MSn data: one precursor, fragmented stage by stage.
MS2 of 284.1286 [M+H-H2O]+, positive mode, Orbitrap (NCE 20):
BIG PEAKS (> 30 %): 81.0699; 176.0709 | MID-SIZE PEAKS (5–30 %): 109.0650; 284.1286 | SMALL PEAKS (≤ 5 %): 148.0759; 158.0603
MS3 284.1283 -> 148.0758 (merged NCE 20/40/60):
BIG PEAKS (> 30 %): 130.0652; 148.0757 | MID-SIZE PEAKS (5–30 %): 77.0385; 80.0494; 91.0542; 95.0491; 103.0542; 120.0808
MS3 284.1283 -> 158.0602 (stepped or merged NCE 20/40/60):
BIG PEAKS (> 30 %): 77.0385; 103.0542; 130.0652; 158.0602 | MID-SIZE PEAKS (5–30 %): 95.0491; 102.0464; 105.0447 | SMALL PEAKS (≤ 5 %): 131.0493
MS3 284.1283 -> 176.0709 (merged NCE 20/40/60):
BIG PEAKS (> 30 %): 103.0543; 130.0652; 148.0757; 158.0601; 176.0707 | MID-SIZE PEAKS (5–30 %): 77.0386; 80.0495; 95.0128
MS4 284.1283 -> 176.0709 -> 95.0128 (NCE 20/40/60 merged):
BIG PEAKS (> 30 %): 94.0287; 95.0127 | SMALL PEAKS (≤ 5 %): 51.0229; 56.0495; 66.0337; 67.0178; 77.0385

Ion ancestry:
C17H18NO3+ -(C8H8O2)-> C9H10NO+
C17H18NO3+ -(C7H10O2)-> C10H8NO+
C17H18NO3+ -(C7H8O)-> C10H10NO2+ -(C5H7N)-> C5H3O2+
Formula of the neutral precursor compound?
C17H19NO4
Predicted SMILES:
O=C(NCC(O)c1ccc(-c2ccco2)o1)C1CC=CCC1
